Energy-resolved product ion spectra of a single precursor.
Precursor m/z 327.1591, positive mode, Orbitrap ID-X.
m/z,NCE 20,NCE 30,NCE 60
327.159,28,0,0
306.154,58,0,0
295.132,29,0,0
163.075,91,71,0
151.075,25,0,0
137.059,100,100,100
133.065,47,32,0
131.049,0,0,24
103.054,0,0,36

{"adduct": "[M+H-2H2O]+", "formula": "C20H26O6", "np_class": "Shikimates and Phenylpropanoids / Lignans / Dibenzylbutane lignans", "name": "Secoisolariciresinol", "smiles": "COc1cc(CC(CO)C(CO)Cc2ccc(O)c(OC)c2)ccc1O"}
